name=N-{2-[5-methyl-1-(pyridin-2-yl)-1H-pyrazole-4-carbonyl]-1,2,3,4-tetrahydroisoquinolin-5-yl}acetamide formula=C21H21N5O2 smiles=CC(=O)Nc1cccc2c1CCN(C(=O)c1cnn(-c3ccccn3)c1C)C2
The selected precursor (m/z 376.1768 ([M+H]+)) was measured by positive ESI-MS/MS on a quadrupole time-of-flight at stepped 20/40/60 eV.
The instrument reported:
376.178[0.54] "C21H22N5O2+";
334.167[0.03] "C19H20N5O+";
217.098[0.08] "C12H13N2O2+";
186.067[1.00] "C10H8N3O+";
174.092[0.05] "C11H12NO+";
145.040[0.09] "C8H5N2O+";
132.081[0.15] "C9H10N+";
131.061[0.03] "C8H7N2+";
117.058[0.03] "C8H7N+";
78.034[0.10] "C5H4N+"
CCS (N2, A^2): 193.5
